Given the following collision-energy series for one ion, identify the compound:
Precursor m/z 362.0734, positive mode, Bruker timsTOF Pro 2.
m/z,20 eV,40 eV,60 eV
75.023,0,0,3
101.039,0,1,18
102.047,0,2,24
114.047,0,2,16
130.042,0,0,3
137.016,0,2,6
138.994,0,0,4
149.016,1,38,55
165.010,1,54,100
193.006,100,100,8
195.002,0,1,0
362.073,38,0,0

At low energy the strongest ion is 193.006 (C10H6ClO2+), but at high energy 165.010 (C9H6ClO+) outgrows it.
adduct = [M+H]+
fragments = 193.006 C10H6ClO2+, 165.010 C9H6ClO+, 149.016 C9H6Cl+, 114.047 C9H6+, 102.047 C8H6+, 101.039 C8H5+
formula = C17H16ClN3O2S
smiles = O=C(C1=Cc2cc(Cl)ccc2OC1)N1CCN(c2nccs2)CC1
